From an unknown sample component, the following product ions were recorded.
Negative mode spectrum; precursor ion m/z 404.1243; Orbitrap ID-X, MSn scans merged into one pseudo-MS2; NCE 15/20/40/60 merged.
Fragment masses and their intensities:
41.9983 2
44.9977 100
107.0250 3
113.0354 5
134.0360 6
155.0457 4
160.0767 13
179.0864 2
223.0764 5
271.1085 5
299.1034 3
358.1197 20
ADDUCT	[M+HCOO]-
NEUTRAL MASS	359.1270
PRECURSOR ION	C22H18N3O5-
FRAGMENTS	358.1197 C21H16N3O3-; 160.0767 C10H10NO-; 44.9977 CHO2-
NEUTRAL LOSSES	CH2O2 (formic acid from the adduct) to 358.1197
DIAGNOSTIC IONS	41.9983 = cyanate
FORMULA	C21H17N3O3
RDBE	15
GROUPS	lactone; amide; benzene ring; pyrimidine
SMILES	c1cnc(CNC(=O)c2ccc3c(c2)CC(c2ccccc2)OC3=O)nc1
NAME	1-oxo-3-phenyl-N-[(pyrimidin-2-yl)methyl]-3,4-dihydro-1H-2-benzopyran-6-carboxamide
